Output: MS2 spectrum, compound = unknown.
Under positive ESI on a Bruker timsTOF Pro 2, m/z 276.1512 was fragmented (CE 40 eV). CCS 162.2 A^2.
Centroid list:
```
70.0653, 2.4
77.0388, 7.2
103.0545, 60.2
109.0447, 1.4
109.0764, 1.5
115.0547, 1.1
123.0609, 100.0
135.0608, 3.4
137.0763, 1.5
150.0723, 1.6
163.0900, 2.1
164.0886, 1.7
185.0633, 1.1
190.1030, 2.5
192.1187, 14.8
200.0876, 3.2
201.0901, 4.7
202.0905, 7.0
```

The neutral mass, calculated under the [M+H]+ assumption, is 276.1512 - 1.0073 = 275.1439 Da.
Formula: C15H18FN3O, +1.9 ppm, RDBE 8 (one of 12 candidates at 10 ppm).
Taking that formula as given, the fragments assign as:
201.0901 C11H11N3O+, loss of C4H8F
192.1187 C12H15FN+, loss of C3H4N2O
123.0609 C8H8F+, loss of C7H11N3O
103.0545 C8H7+, loss of C7H12FN3O
77.0388 C6H5+, loss of C9H14FN3O; phenyl
Substructures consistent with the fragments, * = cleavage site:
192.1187 *CN(CCc1cccc(F)c1)C1CC1
123.0609 *CCc1cccc(F)c1
103.0545 *CCc1cccc(*)c1
77.0388 *c1cccc(*)c1
The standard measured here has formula C15H18FN3O and structure Cc1nnc(CN(CCc2cccc(F)c2)C2CC2)o1.
